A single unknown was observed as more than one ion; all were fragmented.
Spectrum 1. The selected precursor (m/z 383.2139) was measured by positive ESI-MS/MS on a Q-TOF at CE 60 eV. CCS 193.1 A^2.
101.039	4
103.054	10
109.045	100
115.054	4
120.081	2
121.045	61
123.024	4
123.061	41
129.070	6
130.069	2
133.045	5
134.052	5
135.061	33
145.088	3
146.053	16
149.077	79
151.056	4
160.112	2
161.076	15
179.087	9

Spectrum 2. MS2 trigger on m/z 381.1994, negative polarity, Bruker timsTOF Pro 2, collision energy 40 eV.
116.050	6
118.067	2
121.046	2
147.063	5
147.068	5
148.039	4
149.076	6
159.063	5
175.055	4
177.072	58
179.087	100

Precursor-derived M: 382.2066 from 383.2139 as [M+H]+, 382.2067 from 381.1994 as [M-H]-.
Question: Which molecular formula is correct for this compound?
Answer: C23H27FN2O2
Question: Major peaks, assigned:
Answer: from the [M+H]+ precursor, 149.077 C10H10F+; 135.061 C9H8F+; 123.061 C8H8F+; 121.045 C8H6F+; 109.045 C7H6F+
Question: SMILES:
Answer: CC(CNC(=O)C1(c2ccc(F)cc2)CCOCC1)N1CCc2ccccc21
Question: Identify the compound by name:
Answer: N-[2-(2,3-dihydro-1H-indol-1-yl)propyl]-4-(4-fluorophenyl)oxane-4-carboxamide
